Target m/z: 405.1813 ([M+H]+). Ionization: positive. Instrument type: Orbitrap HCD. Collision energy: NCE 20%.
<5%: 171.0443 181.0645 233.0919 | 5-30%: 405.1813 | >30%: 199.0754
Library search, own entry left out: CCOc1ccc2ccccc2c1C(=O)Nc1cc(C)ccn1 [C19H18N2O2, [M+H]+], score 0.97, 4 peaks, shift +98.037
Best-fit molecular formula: C24H24N2O4
Interpret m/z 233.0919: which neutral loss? C12H12O
Resolved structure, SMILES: CCOc1ccc2ccccc2c1C(=O)Nc1ccc(N2CCCC2=O)c(OC)c1
